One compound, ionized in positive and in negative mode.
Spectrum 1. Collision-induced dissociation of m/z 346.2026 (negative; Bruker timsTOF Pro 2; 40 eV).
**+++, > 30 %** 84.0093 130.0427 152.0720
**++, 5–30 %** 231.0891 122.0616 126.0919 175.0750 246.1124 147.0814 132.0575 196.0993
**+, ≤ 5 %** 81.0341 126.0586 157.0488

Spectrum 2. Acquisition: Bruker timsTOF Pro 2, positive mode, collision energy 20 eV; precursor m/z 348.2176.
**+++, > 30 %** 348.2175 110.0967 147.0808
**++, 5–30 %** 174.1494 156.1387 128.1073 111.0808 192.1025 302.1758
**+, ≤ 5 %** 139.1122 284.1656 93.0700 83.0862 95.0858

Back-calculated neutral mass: 347.2099 from 346.2026 as [M-H]-, 347.2103 from 348.2176 as [M+H]+.
FORMULA: C20H29NO4
FRAGMENTS: from the [M+H]+ precursor, 174.1494 C9H20NO2+, 156.1387 C9H18NO+, 147.0808 C10H11O+, 128.1073 C7H14NO+, 110.0967 C7H12N+
SMILES: CCOC1CC(CO)(NC(=O)C2CCc3ccc(OC)cc32)C1(C)C
NAME: N-[3-ethoxy-1-(hydroxymethyl)-2,2-dimethylcyclobutyl]-6-methoxy-2,3-dihydro-1H-indene-1-carboxamide
